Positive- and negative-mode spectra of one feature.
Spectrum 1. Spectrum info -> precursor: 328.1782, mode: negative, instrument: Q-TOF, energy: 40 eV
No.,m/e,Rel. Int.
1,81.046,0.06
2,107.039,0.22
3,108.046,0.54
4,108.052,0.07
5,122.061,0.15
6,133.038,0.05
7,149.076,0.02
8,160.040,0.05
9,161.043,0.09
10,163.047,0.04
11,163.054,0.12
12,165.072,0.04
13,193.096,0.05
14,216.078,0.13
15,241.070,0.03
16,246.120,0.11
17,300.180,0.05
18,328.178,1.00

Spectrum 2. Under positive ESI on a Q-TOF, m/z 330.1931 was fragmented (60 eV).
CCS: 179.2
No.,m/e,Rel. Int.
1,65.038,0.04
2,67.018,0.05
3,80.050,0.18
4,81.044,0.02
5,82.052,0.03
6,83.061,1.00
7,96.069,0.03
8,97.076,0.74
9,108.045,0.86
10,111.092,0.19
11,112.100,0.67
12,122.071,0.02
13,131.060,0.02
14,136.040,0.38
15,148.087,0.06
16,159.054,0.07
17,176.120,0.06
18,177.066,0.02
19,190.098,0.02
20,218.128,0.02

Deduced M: 329.1855 from 328.1782 as [M-H]-; 329.1858 from 330.1931 as [M+H]+.
1. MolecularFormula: C17H23N5O2
2. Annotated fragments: from the [M+H]+ precursor, 136.040 C7H6NO2+; 112.100 C6H12N2+; 108.045 C6H6NO+; 97.076 C5H9N2+; 83.061 C4H7N2+
3. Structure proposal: CCN1CCN(C(=O)c2cc(C)nc(O)c2)CC1c1nccn1C
